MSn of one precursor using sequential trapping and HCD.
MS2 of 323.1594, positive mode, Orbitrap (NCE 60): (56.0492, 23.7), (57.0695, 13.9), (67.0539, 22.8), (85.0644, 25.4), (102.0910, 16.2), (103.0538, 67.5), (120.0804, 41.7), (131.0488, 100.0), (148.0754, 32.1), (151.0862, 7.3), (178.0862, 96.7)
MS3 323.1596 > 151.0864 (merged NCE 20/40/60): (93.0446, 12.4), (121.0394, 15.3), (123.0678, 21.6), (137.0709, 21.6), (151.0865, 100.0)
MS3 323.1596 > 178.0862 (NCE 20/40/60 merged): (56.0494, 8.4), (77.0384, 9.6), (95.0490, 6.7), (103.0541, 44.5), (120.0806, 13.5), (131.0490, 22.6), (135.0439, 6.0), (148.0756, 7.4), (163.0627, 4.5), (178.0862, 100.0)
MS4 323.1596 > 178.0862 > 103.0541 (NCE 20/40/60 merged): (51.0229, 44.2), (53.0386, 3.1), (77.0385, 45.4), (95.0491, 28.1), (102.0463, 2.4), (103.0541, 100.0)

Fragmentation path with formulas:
C16H23N2O5+ -(C8H12O4)-> C8H11N2O+
C16H23N2O5+ -(C6H11NO3)-> C10H12NO2+ -(C2H5NO2)-> C8H7+
Adduct: [M+H]+
Formula: C16H22N2O5
Smiles: CC(O)(CNC(=O)NC1CCOCC1)c1ccc2c(c1)OCO2
